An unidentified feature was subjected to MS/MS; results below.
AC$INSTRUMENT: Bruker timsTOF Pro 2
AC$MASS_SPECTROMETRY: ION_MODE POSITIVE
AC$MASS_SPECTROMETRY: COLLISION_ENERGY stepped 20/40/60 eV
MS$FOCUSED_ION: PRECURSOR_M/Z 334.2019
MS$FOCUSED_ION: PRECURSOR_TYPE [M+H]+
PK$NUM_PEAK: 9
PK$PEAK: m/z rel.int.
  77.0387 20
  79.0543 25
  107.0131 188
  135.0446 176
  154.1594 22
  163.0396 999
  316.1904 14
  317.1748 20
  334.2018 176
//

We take [M+H]+, so the intact neutral weighs 334.2019 - 1.0073 = 333.1946 Da.
Mass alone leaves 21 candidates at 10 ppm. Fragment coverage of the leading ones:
C19H27NO4 +1.8 ppm, 100%
C17H29F2NOS +2.5 ppm, 75%
C14H28ClN5O2 +4.4 ppm, 74%
m/z 107.0131 fits C19H27NO4 (as C6H3O2+) and rules out C17H29F2NOS.
The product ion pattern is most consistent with C19H27NO4 (mass error +1.8 ppm, RDBE 7).
Assigned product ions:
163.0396 C9H7O3+, loss of C10H21NO
135.0446 C8H7O2+, loss of C11H21NO2
107.0131 C6H3O2+, loss of C13H25NO2
The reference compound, O=C(NCC(CO)CC1CCCCC1)c1ccc2c(c1)OCCO2, has the formula C19H27NO4.
